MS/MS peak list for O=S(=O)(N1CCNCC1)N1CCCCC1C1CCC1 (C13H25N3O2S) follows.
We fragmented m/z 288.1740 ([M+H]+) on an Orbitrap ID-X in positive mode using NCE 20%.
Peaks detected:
87.0912:100
121.0644:19
140.1430:25
149.0376:18
151.0861:14
206.1287:6
232.1445:6
288.1725:53
